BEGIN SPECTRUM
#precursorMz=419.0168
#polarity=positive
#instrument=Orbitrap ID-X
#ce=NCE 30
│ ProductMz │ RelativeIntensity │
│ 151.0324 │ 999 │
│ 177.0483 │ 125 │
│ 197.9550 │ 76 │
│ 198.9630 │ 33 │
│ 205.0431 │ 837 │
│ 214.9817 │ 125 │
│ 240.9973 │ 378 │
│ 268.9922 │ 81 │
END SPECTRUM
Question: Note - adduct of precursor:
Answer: [M+H]+
Question: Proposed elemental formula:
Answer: C17H15BrN4O2S
Question: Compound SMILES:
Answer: CC(Sc1nc2ccccc2[nH]1)C(=O)NN=Cc1cc(Br)ccc1O
Question: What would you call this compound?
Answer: KH7
